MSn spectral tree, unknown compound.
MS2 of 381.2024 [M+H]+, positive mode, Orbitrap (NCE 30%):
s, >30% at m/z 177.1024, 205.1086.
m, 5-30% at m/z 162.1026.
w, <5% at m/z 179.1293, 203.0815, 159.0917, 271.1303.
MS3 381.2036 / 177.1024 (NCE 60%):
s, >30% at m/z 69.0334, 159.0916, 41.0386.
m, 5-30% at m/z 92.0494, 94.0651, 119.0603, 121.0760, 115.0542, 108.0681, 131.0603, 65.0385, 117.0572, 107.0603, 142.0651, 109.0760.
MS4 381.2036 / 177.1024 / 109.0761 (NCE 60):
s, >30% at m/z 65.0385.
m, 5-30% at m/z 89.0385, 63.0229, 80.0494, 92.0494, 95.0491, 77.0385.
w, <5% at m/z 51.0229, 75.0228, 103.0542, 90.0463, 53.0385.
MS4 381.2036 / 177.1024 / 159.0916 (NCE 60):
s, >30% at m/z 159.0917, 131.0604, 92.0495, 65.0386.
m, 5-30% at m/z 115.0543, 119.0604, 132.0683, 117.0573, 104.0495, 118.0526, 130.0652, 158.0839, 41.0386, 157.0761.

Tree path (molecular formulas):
C20H25N6O2+, minus C10H12N4O gives C10H13N2O+, minus C4H4O gives C6H9N2+
C20H25N6O2+, minus C10H12N4O gives C10H13N2O+, minus H2O gives C10H11N2+
{"formula": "C20H24N6O2", "smiles": "O=C(Nc1ccccc1N1CCCC1=O)NC1CCCN(c2ncccn2)C1"}
